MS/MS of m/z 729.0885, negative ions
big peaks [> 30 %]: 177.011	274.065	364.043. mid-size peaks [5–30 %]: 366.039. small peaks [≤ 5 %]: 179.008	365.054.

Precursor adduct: [2M-H]-. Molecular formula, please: C17H16ClNO4S. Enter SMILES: O=C(COc1ccc(Cl)c2ccccc12)NC1(C(=O)O)CCSC1. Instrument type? Bruker timsTOF Pro 2. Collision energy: stepped 20/40/60 eV. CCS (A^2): 248.7.
